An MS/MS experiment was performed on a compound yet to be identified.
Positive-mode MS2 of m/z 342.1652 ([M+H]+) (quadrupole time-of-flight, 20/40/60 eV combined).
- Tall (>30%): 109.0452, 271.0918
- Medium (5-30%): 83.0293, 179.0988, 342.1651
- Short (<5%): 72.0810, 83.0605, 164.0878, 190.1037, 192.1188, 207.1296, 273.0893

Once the [M+H]+ adduct is accounted for, M = 342.1652 - 1.0073 = 341.1579 Da.
Formula: C16H24FN3O2S, +1.8 ppm, RDBE 6 (one of 43 candidates at 10 ppm).
My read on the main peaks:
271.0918 C12H16FN2O2S+, loss of pyrrolidine (C4H9N)
207.1296 C12H16FN2+, loss of C4H9NO2S
192.1188 C12H15FN+, loss of C4H10N2O2S
179.0988 C10H12FN2+, loss of C6H13NO2S
109.0452 C7H6F+, loss of C9H19N3O2S; fluorobenzyl
Substructure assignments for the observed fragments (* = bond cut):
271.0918 *S(=O)(=O)NC1CCN(Cc2ccccc2F)CC1
207.1296 *NC1CCN(Cc2ccccc2F)CC1
192.1188 *C1CCN(Cc2ccccc2F)CC1
109.0452 *Cc1ccccc1F
Compound: C1CCCN1S(=O)(=O)NC1CCN(Cc2ccccc2F)CC1; Formula: C16H24FN3O2S
